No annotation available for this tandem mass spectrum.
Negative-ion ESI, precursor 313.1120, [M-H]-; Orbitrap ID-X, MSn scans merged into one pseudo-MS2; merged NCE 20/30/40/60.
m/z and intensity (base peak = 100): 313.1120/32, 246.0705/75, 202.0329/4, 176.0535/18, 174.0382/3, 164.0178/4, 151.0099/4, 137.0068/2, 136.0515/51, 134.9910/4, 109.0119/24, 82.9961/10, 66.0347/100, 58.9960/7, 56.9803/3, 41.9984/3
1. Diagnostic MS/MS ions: 41.9984 = cyanate
2. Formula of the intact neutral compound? C16H18N4OS
3. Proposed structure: Cc1n[nH]c(C)c1NC(=O)CC(c1ccsc1)n1cccc1
4. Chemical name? EiM08-39301
